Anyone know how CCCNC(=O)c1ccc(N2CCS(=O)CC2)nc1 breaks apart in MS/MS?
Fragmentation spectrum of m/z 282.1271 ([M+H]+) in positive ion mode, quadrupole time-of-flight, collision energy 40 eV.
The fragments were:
High [>30%]: [147.056 [C8H7N2O+], 149.017 [C7H5N2S+], 179.028 [C8H7N2OS+], 192.113 [C10H14N3O+], 204.114 [C11H14N3O+], 206.129 [C11H16N3O+], 236.086 [C11H14N3OS+]]
Mid [5-30%]: [77.006 [C2H5OS+], 118.053 [C7H6N2+], 119.061 [C7H7N2+], 121.040 [C6H5N2O+], 121.076 [C7H9N2+], 145.041 [C8H5N2O+], 149.071 [C8H9N2O+], 151.032 [C7H7N2S+], 161.059, 163.087 [C9H11N2O+], 164.083 [C8H10N3O+], 194.039 [C8H8N3OS+], 264.117 [C13H18N3OS+]]
Collision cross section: 169.5
